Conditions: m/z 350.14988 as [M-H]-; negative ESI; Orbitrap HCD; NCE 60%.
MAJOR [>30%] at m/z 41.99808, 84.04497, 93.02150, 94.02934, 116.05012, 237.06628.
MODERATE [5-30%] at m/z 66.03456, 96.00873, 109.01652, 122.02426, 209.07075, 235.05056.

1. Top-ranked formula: C20H21N3O3
2. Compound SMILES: C1CC(=O)N(CCC2CN(C(=O)c3cc[nH]c(=O)c3)c3ccccc32)C1
